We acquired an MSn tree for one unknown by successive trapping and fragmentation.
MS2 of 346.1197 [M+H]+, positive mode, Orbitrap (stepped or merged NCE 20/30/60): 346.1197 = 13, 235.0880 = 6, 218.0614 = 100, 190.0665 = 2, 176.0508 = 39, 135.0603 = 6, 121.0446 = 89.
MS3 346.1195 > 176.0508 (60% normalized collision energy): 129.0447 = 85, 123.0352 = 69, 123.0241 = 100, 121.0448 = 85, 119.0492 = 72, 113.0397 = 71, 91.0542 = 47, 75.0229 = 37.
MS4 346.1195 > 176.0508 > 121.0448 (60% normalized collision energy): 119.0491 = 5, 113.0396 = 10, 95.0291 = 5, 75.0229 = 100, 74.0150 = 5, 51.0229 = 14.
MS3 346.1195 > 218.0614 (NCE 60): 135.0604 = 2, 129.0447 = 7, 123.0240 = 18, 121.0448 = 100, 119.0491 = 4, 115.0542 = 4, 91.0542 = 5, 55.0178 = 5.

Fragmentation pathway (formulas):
C17H17FN3O4+ -(C7H10N2O3)-> C10H7FNO+ -(C2HNO)-> C8H6F+
C17H17FN3O4+ -(C5H8N2O2)-> C12H9FNO2+
1. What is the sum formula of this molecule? C17H16FN3O4
2. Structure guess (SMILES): O=C1CCC(NC(=O)CCc2ncc(-c3ccc(F)cc3)o2)C(=O)N1
